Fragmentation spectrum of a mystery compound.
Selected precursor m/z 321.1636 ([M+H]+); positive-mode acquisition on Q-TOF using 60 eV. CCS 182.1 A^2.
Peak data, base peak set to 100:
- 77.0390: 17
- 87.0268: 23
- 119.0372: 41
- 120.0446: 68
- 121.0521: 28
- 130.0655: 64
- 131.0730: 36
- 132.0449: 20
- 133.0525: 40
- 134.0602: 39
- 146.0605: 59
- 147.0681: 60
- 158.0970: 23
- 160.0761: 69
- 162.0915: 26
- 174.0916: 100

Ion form [M+H]+; neutral M computed as 321.1636 - 1.0073 = 320.1563.
The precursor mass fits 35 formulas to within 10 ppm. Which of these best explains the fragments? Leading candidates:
C17H24N2O2S +1.5 ppm, 100%
C14H23ClF2N4 -5.0 ppm, 81%
C17H21FN2O3 +8.4 ppm, 97%
Checked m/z 87.0268 again - fits C4H7S+ under C17H24N2O2S, nothing fits under C17H21FN2O3.
Formula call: C17H24N2O2S | +1.5 ppm | RDBE 7
Given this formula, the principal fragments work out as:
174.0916 C11H12NO+, loss of C6H13NOS
160.0761 C10H10NO+, loss of C7H15NOS
147.0681 C9H9NO+, loss of C8H16NOS
146.0605 C9H8NO+, loss of C8H17NOS
134.0602 C8H8NO+, loss of C9H17NOS
133.0525 C8H7NO+, loss of C9H18NOS
130.0655 C9H8N+, loss of C8H17NO2S
120.0446 C7H6NO+, loss of C10H19NOS
119.0372 C7H5NO+, loss of C10H20NOS
Our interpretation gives N-[1-(2-methoxyphenyl)piperidin-3-yl]-1-(methylsulfanyl)cyclopropane-1-carboxamide (C17H24N2O2S): O(C)c1ccccc1N1CCCC(NC(=O)C2(SC)CC2)C1
Remember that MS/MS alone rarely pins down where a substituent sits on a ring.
